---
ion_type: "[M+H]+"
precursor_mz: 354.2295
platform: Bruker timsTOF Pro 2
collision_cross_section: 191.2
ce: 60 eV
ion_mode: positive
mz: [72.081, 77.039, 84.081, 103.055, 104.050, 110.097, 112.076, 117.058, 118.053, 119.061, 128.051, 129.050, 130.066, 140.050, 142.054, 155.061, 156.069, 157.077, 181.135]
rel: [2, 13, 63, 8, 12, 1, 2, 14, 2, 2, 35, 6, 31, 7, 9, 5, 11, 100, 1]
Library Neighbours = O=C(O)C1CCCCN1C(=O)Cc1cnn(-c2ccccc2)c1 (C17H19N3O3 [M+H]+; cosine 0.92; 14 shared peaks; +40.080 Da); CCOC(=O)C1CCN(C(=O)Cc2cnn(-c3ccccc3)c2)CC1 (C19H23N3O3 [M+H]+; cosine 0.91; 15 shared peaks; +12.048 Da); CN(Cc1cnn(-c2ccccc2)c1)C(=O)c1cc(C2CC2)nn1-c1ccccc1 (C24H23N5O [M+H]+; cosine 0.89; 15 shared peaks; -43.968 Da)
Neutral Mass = 353.2216
Candidate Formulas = C20H27N5O (+1.9 ppm), C19H32ClN3O (-3.3 ppm), C16H35NO5S (-3.9 ppm); 22 CHNOPSFCl formulas within 10 ppm
Formula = C20H27N5O
Precursor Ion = C20H28N5O+
Smiles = O=C(NCc1cnn(-c2ccccc2)c1)N1CCCC1CN1CCCC1
